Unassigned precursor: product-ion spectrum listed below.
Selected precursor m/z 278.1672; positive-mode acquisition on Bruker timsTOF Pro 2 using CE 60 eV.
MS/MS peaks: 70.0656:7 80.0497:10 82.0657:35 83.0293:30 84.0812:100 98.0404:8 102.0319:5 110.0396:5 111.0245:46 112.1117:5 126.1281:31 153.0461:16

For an [M+H]+ ion, the uncharged species has mass 278.1672 - 1.0073 = 277.1599 Da.
Formula: C15H20FN3O, +3.2 ppm, RDBE 7 (one of 11 candidates at 10 ppm).
Observed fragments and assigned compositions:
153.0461 C7H6FN2O+, loss of C8H15N
126.1281 C8H16N+, loss of C7H5FN2O
110.0396 C6H5FN+, loss of C9H16N2O
84.0812 C5H10N+, loss of C10H11FN2O; tetrahydropyridinium (piperidine type)
82.0657 C5H8N+, loss of C10H13FN2O
80.0497 C5H6N+, loss of C10H15FN2O
70.0656 C4H8N+, loss of C11H13FN2O
Portions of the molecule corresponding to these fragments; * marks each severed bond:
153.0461 *Nc1nc2cc(F)ccc2o1
126.1281 *C1CCN(C(C)C)CC1
82.0657 *C1CCN(*)CC1
80.0497 *C1CCN(*)CC1
Identified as C1(Nc2nc3cc(F)ccc3o2)CCN(C(C)C)CC1 (molecular formula C15H20FN3O).
